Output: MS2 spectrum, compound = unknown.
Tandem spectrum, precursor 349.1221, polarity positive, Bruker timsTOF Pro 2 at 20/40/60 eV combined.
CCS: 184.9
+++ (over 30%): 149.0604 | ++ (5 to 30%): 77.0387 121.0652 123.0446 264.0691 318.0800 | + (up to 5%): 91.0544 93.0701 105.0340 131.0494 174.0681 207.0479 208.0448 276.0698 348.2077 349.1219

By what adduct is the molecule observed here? [M+H]+
Elemental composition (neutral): C17H20N2O4S
Best-matching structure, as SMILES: Cc1csc(=O)n1CCC(=O)N(C)Cc1ccc2c(c1)OCCO2
